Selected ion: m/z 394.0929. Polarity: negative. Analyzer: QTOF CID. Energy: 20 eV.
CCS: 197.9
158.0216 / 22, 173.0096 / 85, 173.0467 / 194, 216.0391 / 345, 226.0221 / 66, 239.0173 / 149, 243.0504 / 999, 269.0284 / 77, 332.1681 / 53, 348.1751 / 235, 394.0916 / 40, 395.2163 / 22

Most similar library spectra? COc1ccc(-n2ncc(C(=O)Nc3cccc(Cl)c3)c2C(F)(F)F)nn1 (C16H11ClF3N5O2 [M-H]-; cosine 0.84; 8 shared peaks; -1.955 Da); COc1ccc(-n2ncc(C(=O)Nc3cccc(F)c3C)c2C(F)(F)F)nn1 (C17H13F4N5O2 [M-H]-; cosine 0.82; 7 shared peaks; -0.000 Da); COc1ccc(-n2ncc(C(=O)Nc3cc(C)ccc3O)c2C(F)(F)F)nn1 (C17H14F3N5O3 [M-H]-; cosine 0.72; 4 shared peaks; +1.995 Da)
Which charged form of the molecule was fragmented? [M-H]-
Monoisotopic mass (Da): 395.1005
Which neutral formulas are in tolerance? C17H13F4N5O2 (-0.9 ppm), C13H24ClF2NO6S (+5.3 ppm), C17H13N7O5 (+6.0 ppm), C15H19F2NO9 (-6.6 ppm), C16H19Cl2N7O (-6.7 ppm); 164 CHNOPSFCl formulas within 10 ppm
Which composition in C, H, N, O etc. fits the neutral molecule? C17H13F4N5O2
Determine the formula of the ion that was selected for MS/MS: C17H12F4N5O2-
Structure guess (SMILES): COc1ccc(-n2ncc(C(=O)Nc3cc(C)cc(F)c3)c2C(F)(F)F)nn1
